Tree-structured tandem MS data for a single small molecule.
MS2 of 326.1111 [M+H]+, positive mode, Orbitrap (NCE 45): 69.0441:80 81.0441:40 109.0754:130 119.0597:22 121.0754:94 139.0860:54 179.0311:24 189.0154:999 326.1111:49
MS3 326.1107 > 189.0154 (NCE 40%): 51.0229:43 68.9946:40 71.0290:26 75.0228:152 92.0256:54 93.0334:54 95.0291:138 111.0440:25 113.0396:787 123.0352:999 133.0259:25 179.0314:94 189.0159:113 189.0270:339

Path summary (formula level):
C15H15F3N3O2+ -(C7H11N3)-> C8H4F3O2+
Which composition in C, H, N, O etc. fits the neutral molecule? C15H14F3N3O2. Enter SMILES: O=C(c1cccc(OC(F)(F)F)c1)N1CC(Cn2ccnc2)C1.
